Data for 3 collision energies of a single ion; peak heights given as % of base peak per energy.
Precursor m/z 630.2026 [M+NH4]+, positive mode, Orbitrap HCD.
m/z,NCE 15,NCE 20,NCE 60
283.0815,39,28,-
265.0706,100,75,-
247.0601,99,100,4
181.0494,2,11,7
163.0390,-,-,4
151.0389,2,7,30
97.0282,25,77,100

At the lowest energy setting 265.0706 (C13H13O6+) is the base peak; at the highest, 97.0282 (C5H5O2+) is.
Fragments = 283.0815 C13H15O7+, 265.0706 C13H13O6+, 247.0601 C13H11O5+, 181.0494 C9H9O4+, 151.0389 C8H7O3+, 97.0282 C5H5O2+
Formula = C27H32O16
Class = Tannins / Hydrolyzable tannins
Smiles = COc1cc(C(=O)OCC2(O)COC(OC3C(Oc4ccc(C(=O)O)cc4OC)OC(CO)C(O)C3O)C2O)ccc1O
